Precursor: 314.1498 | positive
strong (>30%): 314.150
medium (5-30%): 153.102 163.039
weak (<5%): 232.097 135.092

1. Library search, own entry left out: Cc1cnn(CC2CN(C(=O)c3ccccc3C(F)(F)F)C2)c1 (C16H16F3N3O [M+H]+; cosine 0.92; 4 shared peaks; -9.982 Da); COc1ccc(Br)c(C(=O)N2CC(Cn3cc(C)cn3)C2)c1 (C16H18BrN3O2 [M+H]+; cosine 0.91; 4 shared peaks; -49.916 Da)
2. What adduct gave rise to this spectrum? [M+H]+
3. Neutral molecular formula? C17H19N3O3
4. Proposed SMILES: Cc1cnn(CC2CN(C(=O)c3cccc4c3OCCO4)C2)c1
5. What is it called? 1-{[1-(2,3-dihydro-1,4-benzodioxine-5-carbonyl)azetidin-3-yl]methyl}-4-methyl-1H-pyrazole
6. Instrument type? Orbitrap ID-X
7. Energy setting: NCE 20
